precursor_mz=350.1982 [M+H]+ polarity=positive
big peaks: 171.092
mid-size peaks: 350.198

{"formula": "C20H23N5O", "precursor_ion": "C20H24N5O+", "fragments": "171.092 C11H11N2+", "smiles": "Cc1nn(-c2ccccc2)cc1CNc1cccnc1N1CCOCC1", "instrument": "Bruker timsTOF Pro 2", "collision_energy": "20 eV", "ccs": "192.3"}
